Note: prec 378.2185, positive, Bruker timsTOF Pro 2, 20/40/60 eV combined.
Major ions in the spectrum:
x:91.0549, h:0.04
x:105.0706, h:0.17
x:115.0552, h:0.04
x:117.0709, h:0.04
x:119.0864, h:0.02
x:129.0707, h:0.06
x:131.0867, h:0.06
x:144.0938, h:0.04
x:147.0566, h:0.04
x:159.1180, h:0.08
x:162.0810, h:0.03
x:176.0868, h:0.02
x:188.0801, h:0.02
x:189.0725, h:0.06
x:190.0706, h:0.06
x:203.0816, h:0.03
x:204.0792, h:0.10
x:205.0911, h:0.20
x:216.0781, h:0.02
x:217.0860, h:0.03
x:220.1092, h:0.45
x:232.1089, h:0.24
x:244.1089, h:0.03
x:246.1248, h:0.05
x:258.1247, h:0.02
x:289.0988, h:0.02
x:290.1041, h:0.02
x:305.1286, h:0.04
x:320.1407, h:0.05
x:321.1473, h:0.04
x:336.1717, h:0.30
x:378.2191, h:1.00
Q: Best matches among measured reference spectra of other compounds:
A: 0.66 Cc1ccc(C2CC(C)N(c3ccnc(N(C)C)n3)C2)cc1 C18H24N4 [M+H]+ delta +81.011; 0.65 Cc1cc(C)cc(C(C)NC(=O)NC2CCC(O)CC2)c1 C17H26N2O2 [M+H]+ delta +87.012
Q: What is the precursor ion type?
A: [M+H]+
Q: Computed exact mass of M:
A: 377.2103
Q: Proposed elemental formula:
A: C23H27N3O2
Q: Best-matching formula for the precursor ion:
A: C23H28N3O2+
Q: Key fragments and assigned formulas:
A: 336.1717 C20H22N3O2+; 246.1248 C13H16N3O2+; 232.1089 C12H14N3O2+; 220.1092 C11H14N3O2+; 159.1180 C12H15+; 131.0867 C10H11+; 129.0707 C10H9+; 105.0706 C8H9+
Q: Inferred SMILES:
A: Cc1ccc(C2CC(C)N(C(=O)c3cc(C(C)C)nc4onc(C)c34)C2)cc1
